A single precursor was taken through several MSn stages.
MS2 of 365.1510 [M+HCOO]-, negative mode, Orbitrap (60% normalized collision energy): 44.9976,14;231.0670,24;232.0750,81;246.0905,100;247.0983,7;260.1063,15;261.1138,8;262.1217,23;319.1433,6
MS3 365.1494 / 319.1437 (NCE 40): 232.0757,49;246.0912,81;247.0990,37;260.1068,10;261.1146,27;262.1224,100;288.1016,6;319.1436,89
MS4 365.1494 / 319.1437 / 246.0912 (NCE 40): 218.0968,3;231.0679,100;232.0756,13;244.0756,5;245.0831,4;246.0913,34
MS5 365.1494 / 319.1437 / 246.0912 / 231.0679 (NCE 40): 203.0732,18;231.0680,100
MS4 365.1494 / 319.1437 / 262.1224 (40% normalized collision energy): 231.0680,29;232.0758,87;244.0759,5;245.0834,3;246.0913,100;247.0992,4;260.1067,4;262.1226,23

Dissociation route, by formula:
C21H21N2O4-, minus CH2O2 gives C20H19N2O2-, minus C3H7NO gives C17H12NO-, minus CH3 gives C16H9NO-
C21H21N2O4-, minus CH2O2 gives C20H19N2O2-, minus C2H3NO gives C18H16NO-
Write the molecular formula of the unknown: C20H20N2O2. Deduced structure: COc1cccc(-c2[nH]c3ccccc3c2C2CCC(=O)N2C)c1.
